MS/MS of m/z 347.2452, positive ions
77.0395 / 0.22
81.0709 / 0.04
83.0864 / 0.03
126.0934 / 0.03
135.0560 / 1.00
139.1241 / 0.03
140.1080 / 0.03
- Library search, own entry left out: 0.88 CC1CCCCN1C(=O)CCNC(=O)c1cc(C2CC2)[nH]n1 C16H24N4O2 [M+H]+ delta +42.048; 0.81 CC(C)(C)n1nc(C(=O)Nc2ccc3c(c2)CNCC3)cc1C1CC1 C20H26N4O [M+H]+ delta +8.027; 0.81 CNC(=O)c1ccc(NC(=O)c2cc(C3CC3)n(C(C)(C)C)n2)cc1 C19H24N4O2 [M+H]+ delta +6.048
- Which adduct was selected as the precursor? [M+H]+
- Monoisotopic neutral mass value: 346.2369
- Candidate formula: C19H30N4O2
- Hydrogen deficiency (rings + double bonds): 7
- Proposed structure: CNC(=O)C1CCC(NC(=O)c2cc(C3CC3)n(C(C)(C)C)n2)CC1
- MS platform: Bruker timsTOF Pro 2
- CE: 60 eV
- Collision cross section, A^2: 190.2
